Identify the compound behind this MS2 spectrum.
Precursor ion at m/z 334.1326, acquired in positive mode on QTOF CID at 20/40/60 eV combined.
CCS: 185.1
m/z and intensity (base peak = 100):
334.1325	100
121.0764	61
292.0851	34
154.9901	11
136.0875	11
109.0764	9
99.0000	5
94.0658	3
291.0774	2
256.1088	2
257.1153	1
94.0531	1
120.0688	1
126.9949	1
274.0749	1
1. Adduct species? [M+H]+
2. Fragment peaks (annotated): 292.0851 C14H15ClN3O2+; 154.9901 C7H4ClO2+; 136.0875 C7H10N3+; 121.0764 C7H9N2+; 109.0764 C6H9N2+
3. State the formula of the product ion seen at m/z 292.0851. C14H15ClN3O2+
4. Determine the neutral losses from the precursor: C3H6 (propene) to 292.0851
5. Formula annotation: C17H20ClN3O2
6. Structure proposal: CC(C)Oc1cccc(C(=O)NCc2cnc3n2CCC3)c1Cl
